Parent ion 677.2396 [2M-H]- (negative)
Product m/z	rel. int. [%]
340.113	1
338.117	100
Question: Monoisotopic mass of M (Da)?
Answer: 339.1237
Question: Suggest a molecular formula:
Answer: C17H22ClNO4
Question: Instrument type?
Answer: Bruker timsTOF Pro 2
Question: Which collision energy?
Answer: 40 eV
Question: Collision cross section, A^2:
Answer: 257.7
